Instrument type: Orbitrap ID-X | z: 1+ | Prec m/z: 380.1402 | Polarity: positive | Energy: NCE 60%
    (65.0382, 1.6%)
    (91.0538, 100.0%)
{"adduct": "[M+H]+", "neutral_mass": "379.1332", "candidate_formulas": "C21H18FN3O3 (-0.8 ppm), C14H23F5NO3P (-1.7 ppm), C16H27ClFN3S2 (+2.7 ppm), C14H24ClFN5O2P (-2.9 ppm), C10H20F3N5O7 (+3.8 ppm); 58 CHNOPSFCl formulas within 5 ppm", "formula": "C21H18FN3O3", "precursor_ion": "C21H19FN3O3+", "groups": "amide, benzene ring, aryl fluoride", "smiles": "O=C(c1cnc(OCc2ccccc2)cn1)N1CCOc2cccc(F)c2C1"}
